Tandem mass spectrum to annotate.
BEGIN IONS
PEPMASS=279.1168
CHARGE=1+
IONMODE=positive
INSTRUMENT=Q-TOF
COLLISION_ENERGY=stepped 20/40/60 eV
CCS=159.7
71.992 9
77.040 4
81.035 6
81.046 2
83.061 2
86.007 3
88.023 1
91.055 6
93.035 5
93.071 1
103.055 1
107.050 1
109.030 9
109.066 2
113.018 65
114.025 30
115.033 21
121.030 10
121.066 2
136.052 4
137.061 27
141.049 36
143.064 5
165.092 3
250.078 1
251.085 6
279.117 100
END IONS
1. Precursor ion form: [M+H]+
2. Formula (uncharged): C14H18N2O2S
3. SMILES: CCOc1ccccc1OCCSc1nccn1C
